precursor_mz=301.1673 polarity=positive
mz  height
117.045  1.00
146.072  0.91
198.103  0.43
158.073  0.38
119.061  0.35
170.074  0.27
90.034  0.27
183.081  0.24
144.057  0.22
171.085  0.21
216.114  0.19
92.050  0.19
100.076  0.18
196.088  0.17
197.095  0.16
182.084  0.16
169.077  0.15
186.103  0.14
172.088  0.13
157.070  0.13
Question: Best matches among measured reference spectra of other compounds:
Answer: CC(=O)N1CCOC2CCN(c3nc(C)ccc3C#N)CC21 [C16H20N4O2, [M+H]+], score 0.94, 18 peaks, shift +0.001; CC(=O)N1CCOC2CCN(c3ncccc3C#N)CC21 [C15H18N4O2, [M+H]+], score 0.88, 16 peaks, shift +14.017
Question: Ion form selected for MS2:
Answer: [M+H]+
Question: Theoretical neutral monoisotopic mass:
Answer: 300.1586
Question: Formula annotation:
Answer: C16H20N4O2
Question: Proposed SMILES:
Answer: CC(=O)N1CCOC2CCN(c3nccc(C)c3C#N)CC21
Question: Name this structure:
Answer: 2-{4-acetyl-octahydro-2H-pyrido[4,3-b][1,4]oxazin-6-yl}-4-methylpyridine-3-carbonitrile
Question: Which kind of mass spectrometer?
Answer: Bruker timsTOF Pro 2
Question: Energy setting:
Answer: 60 eV
Question: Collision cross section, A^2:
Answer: 165.4
